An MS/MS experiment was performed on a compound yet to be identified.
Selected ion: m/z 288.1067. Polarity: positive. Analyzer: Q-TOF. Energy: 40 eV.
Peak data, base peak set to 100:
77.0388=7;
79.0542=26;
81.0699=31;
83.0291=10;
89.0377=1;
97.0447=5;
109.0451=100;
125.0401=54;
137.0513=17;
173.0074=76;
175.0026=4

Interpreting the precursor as [M+H]+ gives M = 288.1067 - 1.0073, i.e. 287.0994 Da.
10 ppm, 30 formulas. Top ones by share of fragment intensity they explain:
C11H12F3N5O +0.1 ppm, 99%
C13H18FNO3S +1.0 ppm, 99%
C14H11F2N5 +4.1 ppm, 99%
Equally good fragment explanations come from C13H18FNO3S and C14H11F2N5. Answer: C13H18FNO3S, with +1.0 ppm error and RDBE 5.
Given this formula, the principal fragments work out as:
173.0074 C7H6FO2S+, loss of C6H13NO
137.0513 C4H11NO2S+, loss of C9H8FO
109.0451 C7H6F+, loss of C6H13NO3S; fluorobenzyl
81.0699 C6H9+, loss of C7H10FNO3S
79.0542 C6H7+, loss of C7H12FNO3S
Annotation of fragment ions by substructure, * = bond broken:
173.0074 *S(=O)(=O)c1ccc(C)cc1F
109.0451 *c1ccc(C)cc1F
Conclusion: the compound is Cc1ccc(S(=O)(=O)NCCC2CCCO2)c(F)c1, formula C13H18FNO3S.
